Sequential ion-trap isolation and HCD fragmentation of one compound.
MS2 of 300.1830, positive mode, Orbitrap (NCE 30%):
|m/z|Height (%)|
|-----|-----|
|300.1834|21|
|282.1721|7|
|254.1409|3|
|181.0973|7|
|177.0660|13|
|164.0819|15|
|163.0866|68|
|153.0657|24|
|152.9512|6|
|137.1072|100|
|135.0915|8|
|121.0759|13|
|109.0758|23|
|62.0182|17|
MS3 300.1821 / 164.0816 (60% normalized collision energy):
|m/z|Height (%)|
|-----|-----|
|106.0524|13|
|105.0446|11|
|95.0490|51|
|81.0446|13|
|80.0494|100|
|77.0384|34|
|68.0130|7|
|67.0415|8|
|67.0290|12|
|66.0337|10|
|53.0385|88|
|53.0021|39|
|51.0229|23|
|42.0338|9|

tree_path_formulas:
C16H22N5O+, minus C8H12N2 gives C8H10N3O+
adduct: [M+H]+
formula: C16H21N5O
smiles: CCn1nc(C2CC2)cc1C(=O)Nc1nccnc1CCC
